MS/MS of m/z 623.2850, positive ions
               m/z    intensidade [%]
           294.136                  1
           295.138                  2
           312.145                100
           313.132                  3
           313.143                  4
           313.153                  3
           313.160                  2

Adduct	[2M+H]+
Formula	C16H17N5O2
Fragments	312.145 C16H18N5O2+
Smiles	CCc1n[nH]c(=O)c(C(=O)Nc2ccc3[nH]ncc3c2)c1CC
Instrument	Bruker timsTOF Pro 2
Collision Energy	20 eV
Ccs	256.0
